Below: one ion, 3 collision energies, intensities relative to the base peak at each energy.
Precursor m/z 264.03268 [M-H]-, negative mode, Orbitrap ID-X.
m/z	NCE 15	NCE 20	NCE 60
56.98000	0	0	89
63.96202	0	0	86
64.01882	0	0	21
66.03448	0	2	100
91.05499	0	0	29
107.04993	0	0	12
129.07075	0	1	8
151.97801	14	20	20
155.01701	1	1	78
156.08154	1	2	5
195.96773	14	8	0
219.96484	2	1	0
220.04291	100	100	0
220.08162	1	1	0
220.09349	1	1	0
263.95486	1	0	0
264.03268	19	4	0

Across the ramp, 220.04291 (C11H10NO2S-) is the base peak at the low end and 66.03448 (C4H4N-) at the high end.
What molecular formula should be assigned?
C12H11NO4S
Tentative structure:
Cc1ccc(S(=O)(=O)n2ccc(C(=O)O)c2)cc1
